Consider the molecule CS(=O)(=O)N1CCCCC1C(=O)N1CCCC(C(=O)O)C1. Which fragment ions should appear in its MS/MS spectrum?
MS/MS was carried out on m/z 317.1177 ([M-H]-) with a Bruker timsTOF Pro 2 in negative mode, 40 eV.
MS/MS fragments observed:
big peaks (above 30% of base peak): 78.985 [CH3O2S-] 195.150 [C11H19N2O-]. mid-size peaks (5-30%): 128.072 [C6H10NO2-] 125.072 [C6H9N2O-] 63.963 [O2S-]. small peaks (below 5%): 239.142 [C12H19N2O3-] 237.126 112.079 [C6H10NO-].
